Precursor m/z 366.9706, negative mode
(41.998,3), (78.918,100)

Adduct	[M+Cl]-
Neutral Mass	332.0008
Formula	C11H13BrN2O5
Fragments	78.918 Br-; 41.998 CNO-
Diagnostic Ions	78.918 = bromide; 41.998 = cyanate
Class	Pyrimidine nucleosides / Pyrimidine 2-deoxyribonucleosides
Groups	alcohol, pyrimidine
Smiles	O=c1[nH]c(=O)n(C2CC(O)C(CO)O2)cc1C=CBr
Name	Brivudine
Instrument	Orbitrap ID-X
Collision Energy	NCE 60
